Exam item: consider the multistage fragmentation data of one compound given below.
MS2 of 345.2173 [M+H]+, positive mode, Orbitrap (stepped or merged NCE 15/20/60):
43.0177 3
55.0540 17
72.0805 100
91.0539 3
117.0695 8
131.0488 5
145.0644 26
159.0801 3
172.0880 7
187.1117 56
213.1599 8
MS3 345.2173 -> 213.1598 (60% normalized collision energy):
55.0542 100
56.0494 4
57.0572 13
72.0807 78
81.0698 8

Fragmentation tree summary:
C20H29N2O3+ -(C9H8O)-> C11H21N2O2+
FORMULA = C20H28N2O3
SMILES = Cc1c(C(NC(=O)NC2CCC(O)CC2)C(C)C)oc2ccccc12
